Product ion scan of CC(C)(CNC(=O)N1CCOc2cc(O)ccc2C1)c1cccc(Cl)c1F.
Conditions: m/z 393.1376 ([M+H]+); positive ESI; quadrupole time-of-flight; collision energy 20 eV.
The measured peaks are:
- Big peaks: 166.0869 393.1382 [C20H23ClFN2O3+]
- Mid-size peaks: 149.0605 271.1025 [C13H17ClFN2O+]
- Small peaks: 123.0447
CCS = 180.9
